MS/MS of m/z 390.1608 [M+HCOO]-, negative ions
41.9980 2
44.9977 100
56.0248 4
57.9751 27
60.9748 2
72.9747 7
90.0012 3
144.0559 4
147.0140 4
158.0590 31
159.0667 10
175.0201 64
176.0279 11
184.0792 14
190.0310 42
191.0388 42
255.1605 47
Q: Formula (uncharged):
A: C17H23N5OS
Q: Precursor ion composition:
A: C18H24N5O3S-
Q: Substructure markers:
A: 41.9980 = cyanate
Q: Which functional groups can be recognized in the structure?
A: amide, thioether, benzene ring
Q: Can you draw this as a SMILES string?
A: CC1CCCCC1NC(=O)CSc1nnc(-c2ccccc2)n1N
Q: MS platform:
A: Orbitrap ID-X
Q: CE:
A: NCE 60%
